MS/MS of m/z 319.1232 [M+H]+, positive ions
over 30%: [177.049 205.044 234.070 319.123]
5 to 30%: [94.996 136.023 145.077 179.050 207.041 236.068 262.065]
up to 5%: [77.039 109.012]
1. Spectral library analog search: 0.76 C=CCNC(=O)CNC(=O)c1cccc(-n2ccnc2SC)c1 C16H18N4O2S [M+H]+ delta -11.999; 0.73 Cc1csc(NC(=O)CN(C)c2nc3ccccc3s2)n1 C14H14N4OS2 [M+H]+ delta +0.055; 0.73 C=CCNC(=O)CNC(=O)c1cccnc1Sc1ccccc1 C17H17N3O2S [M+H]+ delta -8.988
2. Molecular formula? C15H18N4O2S
3. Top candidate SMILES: Cc1nc(C)c2c(C)c(C(=O)NCC(=O)NC3CC3)sc2n1
4. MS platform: Bruker timsTOF Pro 2
5. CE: stepped 20/40/60 eV
6. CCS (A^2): 182.2
